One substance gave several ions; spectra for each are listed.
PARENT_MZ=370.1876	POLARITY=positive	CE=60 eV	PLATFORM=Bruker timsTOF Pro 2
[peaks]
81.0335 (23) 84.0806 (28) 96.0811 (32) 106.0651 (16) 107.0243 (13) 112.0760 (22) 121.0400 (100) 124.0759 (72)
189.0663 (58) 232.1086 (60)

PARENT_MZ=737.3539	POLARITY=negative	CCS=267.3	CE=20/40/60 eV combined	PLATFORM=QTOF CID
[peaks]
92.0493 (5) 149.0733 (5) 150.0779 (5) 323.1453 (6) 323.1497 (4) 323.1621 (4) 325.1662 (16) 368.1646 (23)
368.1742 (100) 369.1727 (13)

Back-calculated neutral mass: 369.1803 from 370.1876 as [M+H]+; 369.1806 from 737.3539 as [2M-H]-.
Q: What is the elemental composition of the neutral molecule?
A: C19H23N5O3
Q: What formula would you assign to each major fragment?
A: from the [M+H]+ precursor, 232.1086 C12H14N3O2+; 189.0663 C10H9N2O2+; 124.0759 C7H10NO+; 121.0400 C6H5N2O+; 96.0811 C6H10N+
Q: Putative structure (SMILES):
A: NC(=O)c1cc(NC(=O)C2CCCN(CC(=O)Nc3ccccc3)C2)c[nH]1
